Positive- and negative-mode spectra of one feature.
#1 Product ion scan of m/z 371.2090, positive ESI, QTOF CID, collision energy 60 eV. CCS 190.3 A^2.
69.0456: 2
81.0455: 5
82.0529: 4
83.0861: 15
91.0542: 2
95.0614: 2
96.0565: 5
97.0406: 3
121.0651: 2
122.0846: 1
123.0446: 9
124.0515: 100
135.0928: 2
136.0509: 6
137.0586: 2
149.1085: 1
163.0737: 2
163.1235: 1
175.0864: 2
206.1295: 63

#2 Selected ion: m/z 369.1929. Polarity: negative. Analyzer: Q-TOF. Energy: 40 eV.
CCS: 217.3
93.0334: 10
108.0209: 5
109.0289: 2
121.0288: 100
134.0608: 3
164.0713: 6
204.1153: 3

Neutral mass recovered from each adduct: 370.2017 from 371.2090 as [M+H]+, 370.2002 from 369.1929 as [M-H]-.
Top-ranked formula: C20H26N4O3. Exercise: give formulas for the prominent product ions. from the [M+H]+ precursor, 206.1295 C11H16N3O+, 136.0509 C6H6N3O+, 124.0515 C5H6N3O+, 123.0446 C7H7O2+, 83.0861 C6H11+. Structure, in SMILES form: Cn1cc(NC(=O)N2CCOc3cc(O)ccc3C2)c(C2CCCCC2)n1.
